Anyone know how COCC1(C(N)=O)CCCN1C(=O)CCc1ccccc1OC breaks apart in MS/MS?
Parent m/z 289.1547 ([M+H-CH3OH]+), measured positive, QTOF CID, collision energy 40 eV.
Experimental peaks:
77.039 <0.027> = C6H5+
84.081 <0.023> = C5H10N+
91.054 <1.000> = C7H7+
93.070 <0.117> = C7H9+
105.072 <0.023> = C8H9+
121.065 <0.745> = C8H9O+
289.160 <0.025> = C16H21N2O3+
